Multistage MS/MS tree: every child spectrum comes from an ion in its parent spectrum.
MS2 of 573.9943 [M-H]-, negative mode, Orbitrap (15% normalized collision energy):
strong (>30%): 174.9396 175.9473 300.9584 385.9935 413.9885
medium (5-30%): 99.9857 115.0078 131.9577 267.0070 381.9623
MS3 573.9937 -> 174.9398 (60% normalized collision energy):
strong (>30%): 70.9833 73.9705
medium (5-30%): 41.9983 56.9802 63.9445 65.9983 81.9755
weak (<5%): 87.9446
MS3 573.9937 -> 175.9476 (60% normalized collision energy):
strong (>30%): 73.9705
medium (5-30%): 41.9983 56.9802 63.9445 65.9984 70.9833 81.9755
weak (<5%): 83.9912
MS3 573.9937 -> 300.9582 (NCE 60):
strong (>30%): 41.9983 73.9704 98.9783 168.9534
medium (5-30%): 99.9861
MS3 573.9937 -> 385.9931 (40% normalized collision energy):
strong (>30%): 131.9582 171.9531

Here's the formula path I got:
C17H16N7O8S4- -(C13H14N6O5S2)-> C4H2NO3S2-
{"formula": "C17H17N7O8S4", "class": "Lactams / Beta lactams", "smiles": "COC1(NC(=O)C2SC(=C(C(N)=O)C(=O)O)S2)C(=O)N2C(C(=O)O)=C(CSc3nnnn3C)CSC21", "name": "cefotetan"}
